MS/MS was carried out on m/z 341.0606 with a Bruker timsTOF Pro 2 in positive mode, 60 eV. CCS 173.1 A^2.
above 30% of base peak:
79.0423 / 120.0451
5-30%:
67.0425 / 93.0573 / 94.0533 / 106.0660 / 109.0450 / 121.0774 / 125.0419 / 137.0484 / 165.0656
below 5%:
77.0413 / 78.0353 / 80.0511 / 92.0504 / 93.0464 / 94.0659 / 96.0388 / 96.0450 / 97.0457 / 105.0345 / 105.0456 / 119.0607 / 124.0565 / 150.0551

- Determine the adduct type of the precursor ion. [M+H]+
- Formula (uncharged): C14H13FN2O5S
- Diagnostic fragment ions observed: 109.0450 = fluorobenzyl
- Structural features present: carboxylic acid, sulfonamide, benzene ring, pyridine, aryl fluoride
- Tentative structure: C(CNS(=O)(=O)c1cccnc1)(Oc1ccc(F)cc1)C(=O)O
- Name: 2-(4-fluorophenoxy)-3-(pyridine-3-sulfonamido)propanoic acid
